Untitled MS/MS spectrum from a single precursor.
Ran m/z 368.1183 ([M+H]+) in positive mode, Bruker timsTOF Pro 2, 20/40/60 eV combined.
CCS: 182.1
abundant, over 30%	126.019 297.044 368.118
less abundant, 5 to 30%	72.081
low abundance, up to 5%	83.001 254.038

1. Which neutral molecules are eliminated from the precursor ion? C4H9N (pyrrolidine) to 297.044
2. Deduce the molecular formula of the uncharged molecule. C17H19ClFN3O3
3. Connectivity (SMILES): COc1cc(C(=O)NCC(c2c(F)cccc2Cl)N2CCCC2)on1
